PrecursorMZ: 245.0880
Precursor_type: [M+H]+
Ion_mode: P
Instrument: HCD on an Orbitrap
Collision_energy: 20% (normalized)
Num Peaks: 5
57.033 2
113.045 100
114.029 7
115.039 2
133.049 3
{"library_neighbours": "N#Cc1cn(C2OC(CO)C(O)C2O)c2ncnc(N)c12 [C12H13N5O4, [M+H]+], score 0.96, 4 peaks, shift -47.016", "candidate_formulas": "C8H12N4O5 (-0.2 ppm), C14H10F2N2 (-2.0 ppm), C9H19ClFO2P (+4.9 ppm); 9 CHNOPSFCl formulas within 5 ppm", "formula": "C8H12N4O5", "neutral_losses": "C5H8O4 (an anhydropentose) to 113.045", "name": "ribavirin", "smiles": "NC(=O)c1ncn(C2OC(CO)C(O)C2O)n1", "main_family": "Trichocomaceae"}
